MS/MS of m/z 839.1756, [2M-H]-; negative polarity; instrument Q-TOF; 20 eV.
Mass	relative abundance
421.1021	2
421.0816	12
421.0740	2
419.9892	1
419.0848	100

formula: C20H21ClN2O4S
precursor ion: C40H41Cl2N4O8S2-
rdbe: 11
